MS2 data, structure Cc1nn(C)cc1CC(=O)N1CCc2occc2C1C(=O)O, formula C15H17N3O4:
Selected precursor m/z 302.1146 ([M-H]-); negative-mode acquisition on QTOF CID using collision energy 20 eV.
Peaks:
{"peaks": [[122.062, 17], [135.055, 2], [149.047, 9], [152.082, 5], [164.083, 5], [166.051, 22], [258.125, 100]]}
